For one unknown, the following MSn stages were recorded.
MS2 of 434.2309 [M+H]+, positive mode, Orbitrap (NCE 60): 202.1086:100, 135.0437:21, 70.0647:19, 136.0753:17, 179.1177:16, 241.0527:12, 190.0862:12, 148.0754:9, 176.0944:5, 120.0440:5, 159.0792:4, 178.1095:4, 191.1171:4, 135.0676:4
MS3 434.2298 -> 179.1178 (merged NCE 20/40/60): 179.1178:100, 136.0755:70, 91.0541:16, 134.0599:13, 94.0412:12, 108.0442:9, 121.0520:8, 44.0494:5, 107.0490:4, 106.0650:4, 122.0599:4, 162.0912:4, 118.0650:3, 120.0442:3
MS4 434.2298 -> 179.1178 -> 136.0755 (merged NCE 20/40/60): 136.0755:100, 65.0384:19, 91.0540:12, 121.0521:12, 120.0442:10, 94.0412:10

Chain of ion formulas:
C23H28N7O2+ -(C13H13N5O)-> C10H15N2O+ -(C2H5N)-> C8H10NO+
FORMULA	C23H27N7O2
SMILES	c1(C)cc(C)n(-c2cc(N3CC(C(=O)N4CCN(c5ccc(O)cc5)CC4)C3)ncn2)n1
